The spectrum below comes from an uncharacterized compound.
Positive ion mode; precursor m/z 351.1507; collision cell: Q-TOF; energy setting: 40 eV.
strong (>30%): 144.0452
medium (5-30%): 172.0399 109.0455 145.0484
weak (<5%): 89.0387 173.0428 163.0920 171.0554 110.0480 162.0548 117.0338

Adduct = [M+H]+
Neutral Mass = 350.1431
Fragments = 172.0399 C10H6NO2+, 109.0455 C7H6F+, 89.0387 C7H5+
Formula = C21H19FN2O2
Groups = amide; benzene ring; pyridine; aryl fluoride
Smiles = O=C(NC1CCC(c2ccc(F)cc2)C1)c1cc2ccccc2c(=O)[nH]1
Name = N-[3-(4-fluorophenyl)cyclopentyl]-1-oxo-1,2-dihydroisoquinoline-3-carboxamide
